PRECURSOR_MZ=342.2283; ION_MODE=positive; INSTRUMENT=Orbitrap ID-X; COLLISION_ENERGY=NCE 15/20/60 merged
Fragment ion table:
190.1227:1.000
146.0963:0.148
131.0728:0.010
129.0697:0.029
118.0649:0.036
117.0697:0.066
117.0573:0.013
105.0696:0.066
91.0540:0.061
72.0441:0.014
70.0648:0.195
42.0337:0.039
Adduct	[M+H]+
Neutral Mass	341.2216
Precursor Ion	C19H28N5O+
Fragments	190.1227 C12H16NO+; 146.0963 C10H12N+; 117.0697 C9H9+; 105.0696 C8H9+; 70.0648 C4H8N+
Formula	C19H27N5O
Rdbe	9
Groups	tertiary amine, benzene ring, morpholine
Smiles	CC(c1nnnn1C1CCCCC1)N1CCOC(c2ccccc2)C1
